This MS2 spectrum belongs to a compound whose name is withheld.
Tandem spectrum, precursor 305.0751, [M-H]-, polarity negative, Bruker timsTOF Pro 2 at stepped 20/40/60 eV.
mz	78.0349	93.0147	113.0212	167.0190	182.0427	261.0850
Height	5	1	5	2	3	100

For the [M-H]- case the neutral comes to 305.0751 + 1.0073 = 306.0824 Da.
Mass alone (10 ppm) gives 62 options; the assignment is C15H12F2N2O3, error +2.5 ppm, RDBE 10.
How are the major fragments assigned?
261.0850 C14H11F2N2O-, loss of carbon dioxide (CO2)
182.0427 C9H6F2NO-, loss of C6H5NO2
113.0212 C6H3F2-, loss of C9H8N2O3
78.0349 C5H4N-, loss of C10H7F2NO3
Fragment-to-structure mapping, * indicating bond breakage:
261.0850 *c1cccc(C(=O)NC(C)c2ccc(F)c(F)c2)n1
182.0427 *C(=O)NC(C)c1ccc(F)c(F)c1
113.0212 *c1ccc(F)c(F)c1
78.0349 *c1cccc(*)n1
Assigned: 6-{[1-(3,4-difluorophenyl)ethyl]carbamoyl}pyridine-2-carboxylic acid / C15H12F2N2O3 / CC(NC(=O)c1cccc(C(=O)O)n1)c1ccc(F)c(F)c1
